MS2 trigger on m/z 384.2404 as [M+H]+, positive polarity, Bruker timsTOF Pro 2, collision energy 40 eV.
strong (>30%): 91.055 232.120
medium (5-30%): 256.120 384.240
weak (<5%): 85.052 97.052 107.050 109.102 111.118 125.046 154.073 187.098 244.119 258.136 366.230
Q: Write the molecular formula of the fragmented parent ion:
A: C21H30N5O2+
Q: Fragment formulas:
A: 366.230 C21H28N5O+; 256.120 C13H14N5O+; 232.120 C11H14N5O+; 91.055 C7H7+
Q: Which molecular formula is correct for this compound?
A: C21H29N5O2
Q: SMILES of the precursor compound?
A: CC1(C)CCCCC1CC(=O)Nc1ncn(CC(=O)NCc2ccccc2)n1
